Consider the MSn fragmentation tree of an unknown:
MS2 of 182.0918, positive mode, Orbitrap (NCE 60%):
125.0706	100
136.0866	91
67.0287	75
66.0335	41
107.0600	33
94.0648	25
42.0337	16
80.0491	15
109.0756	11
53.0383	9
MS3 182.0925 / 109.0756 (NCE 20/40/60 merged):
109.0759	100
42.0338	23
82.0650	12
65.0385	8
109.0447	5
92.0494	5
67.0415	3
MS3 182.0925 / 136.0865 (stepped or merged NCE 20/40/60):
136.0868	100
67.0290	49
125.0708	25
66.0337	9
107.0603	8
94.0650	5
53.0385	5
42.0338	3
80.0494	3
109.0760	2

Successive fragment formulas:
C8H12N3O2+, minus C2H3NO2 gives C6H9N2+
C8H12N3O2+, minus CH2O2 gives C7H10N3+
What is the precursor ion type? [M+H]+. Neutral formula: C8H11N3O2. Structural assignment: c1(C)cc(C)nc(NCC(=O)O)n1.
